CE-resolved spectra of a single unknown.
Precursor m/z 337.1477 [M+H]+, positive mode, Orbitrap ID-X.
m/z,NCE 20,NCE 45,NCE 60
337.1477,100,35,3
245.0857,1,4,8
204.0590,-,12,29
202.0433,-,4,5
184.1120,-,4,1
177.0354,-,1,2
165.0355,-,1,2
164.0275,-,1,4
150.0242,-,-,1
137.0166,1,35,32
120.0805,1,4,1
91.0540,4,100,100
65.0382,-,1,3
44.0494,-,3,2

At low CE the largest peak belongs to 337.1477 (C19H21N4S+); by high CE, 91.0540 (C7H7+) is largest.
fragments	204.0590 C10H10N3S+, 137.0166 C6H5N2S+, 91.0540 C7H7+
formula	C19H20N4S
smiles	c1ccc(CN2CC3CN(c4nc5cnccc5s4)CC3C2)cc1
